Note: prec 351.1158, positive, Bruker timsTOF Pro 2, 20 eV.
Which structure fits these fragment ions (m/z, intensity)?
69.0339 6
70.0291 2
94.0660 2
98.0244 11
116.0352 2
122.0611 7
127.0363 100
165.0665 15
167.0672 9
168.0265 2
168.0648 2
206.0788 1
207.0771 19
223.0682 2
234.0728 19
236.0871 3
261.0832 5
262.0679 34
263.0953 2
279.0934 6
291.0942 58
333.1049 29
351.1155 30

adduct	[M+H]+
formula	C17H16F2N2O4
smiles	O=C(O)CCN(Cc1cccc(F)c1F)C(=O)c1cc(C2CC2)on1
